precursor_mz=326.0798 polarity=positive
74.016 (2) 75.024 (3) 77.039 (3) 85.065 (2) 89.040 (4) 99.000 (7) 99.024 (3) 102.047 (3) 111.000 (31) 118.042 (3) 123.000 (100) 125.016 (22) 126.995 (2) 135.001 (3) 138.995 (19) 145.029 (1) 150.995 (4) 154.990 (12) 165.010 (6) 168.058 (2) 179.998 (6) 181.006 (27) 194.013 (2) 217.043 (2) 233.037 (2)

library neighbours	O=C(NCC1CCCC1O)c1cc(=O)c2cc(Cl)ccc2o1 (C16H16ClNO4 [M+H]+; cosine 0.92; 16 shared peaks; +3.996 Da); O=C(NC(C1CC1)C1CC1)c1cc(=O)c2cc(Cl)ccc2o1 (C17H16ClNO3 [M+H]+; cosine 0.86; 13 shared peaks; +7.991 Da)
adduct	[M+H]+
candidate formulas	C14H8FN7O2 (+0.5 ppm), C8H15F4N3O4S (+1.8 ppm), C15H16ClNO5 (+2.5 ppm), C14H11N7OS (-6.3 ppm), C15H17FNO2PS (+7.3 ppm); 72 CHNOPSFCl formulas within 10 ppm
formula	C15H16ClNO5
diagnostic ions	125.016 = chlorobenzyl; 77.039 = phenyl
smiles	COCC(C)(O)CNC(=O)c1cc(=O)c2cc(Cl)ccc2o1
instrument	Bruker timsTOF Pro 2
collision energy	60 eV
ccs	176.3
